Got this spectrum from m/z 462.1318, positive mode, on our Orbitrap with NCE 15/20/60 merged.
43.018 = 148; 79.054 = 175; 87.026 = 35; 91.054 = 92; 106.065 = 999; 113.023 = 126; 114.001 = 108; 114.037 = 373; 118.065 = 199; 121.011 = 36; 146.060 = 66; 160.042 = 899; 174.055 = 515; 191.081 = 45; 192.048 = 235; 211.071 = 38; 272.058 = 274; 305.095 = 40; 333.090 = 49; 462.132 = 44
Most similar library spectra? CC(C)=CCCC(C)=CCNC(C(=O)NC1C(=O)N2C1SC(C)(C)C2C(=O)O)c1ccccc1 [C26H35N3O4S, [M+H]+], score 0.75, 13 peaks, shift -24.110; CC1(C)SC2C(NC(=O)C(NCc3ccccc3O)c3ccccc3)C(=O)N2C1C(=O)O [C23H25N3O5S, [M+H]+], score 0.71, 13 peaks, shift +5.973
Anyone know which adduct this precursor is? [M+H]+
Neutral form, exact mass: 461.1257
Empirical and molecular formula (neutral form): C21H23N3O7S
What's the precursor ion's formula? C21H24N3O7S+
What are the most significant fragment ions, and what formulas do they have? 174.055 C10H8NO2+; 160.042 C6H10NO2S+; 106.065 C7H8N+
Are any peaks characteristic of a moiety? 91.054 = benzyl/tropylium
Please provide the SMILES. Cc1oc(=O)oc1COC(=O)C1N2C(=O)C(NC(=O)C(N)c3ccccc3)C2SC1(C)C
So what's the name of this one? Lenampicillin
